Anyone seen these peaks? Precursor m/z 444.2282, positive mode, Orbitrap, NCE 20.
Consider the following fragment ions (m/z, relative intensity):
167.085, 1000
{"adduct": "[M+H]+", "formula": "C27H29N3O3", "smiles": "CCOc1ccc(N2CC(CNC(=O)NC(c3ccccc3)c3ccccc3)CC2=O)cc1"}
